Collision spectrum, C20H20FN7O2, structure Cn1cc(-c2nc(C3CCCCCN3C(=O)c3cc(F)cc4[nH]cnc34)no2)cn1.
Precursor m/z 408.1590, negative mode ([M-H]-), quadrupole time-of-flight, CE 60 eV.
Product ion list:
m [5 to 30%]	81.0453 [C4H5N2-], 106.0401, 133.0180, 134.0264, 178.0393, 202.0426 [C10H5FN3O-]
s [over 30%]	135.0376 [C7H4FN2-], 149.0472 [C6H5N4O-]
CCS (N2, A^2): 212.7
